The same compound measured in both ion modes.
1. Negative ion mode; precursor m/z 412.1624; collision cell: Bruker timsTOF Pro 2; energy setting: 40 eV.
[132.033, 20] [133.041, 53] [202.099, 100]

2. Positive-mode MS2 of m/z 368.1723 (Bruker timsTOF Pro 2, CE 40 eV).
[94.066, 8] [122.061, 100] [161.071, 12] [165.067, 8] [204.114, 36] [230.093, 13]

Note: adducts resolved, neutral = 367.1642 from 412.1624 as [M+HCOO]-, 367.1650 from 368.1723 as [M+H]+.
- What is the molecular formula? C19H21N5O3
- Key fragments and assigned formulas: from the [M+HCOO]- precursor, 202.099 C11H12N3O-; 133.041 C7H5N2O-
- 2D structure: C(NC(=O)N1CCN(c2nc3ccccc3o2)CC1)c1ccc(OC)nc1
- Compound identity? 4-(1,3-benzoxazol-2-yl)-N-[(6-methoxypyridin-3-yl)methyl]piperazine-1-carboxamide
